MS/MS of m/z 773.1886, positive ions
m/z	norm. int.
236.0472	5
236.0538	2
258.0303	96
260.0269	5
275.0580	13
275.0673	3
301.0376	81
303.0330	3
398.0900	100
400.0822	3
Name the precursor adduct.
[2M+Na]+
What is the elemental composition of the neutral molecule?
C16H17N5O4S
Structural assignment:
Cc1occc1-c1nnc(SCC(=O)NC(=O)NCc2ccco2)n1C
Instrument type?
Bruker timsTOF Pro 2
Energy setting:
40 eV
CCS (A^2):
258.2
